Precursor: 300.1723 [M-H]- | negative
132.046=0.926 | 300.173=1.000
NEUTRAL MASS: 301.1790
CANDIDATE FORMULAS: C10H23N9S (-0.5 ppm), C12H26F3N3S (-1.3 ppm), C17H23N3O2 (+1.8 ppm), C14H27ClF3N (+3.9 ppm); 10 CHNOPSFCl formulas within 5 ppm
FORMULA: C17H23N3O2
PRECURSOR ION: C17H22N3O2-
SMILES: CNC(=O)Cc1ccc(NC(=O)N2CCCC2C2CC2)cc1
INSTRUMENT: Orbitrap ID-X
COLLISION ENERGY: 30% (normalized)
